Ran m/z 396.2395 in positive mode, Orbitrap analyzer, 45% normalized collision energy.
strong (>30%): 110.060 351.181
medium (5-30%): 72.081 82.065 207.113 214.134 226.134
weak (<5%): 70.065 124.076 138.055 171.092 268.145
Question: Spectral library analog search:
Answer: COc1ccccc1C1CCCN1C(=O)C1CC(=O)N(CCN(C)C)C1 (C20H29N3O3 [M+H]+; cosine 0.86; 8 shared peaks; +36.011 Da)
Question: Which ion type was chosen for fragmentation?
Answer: [M+H]+
Question: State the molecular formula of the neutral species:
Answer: C22H29N5O2
Question: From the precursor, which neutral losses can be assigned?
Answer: C2H7N (dimethylamine or ethylamine) to 351.181
Question: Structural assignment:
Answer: CN(C)CCN1CC(C(=O)N2CCN(c3ccnc4ccccc34)CC2)CC1=O
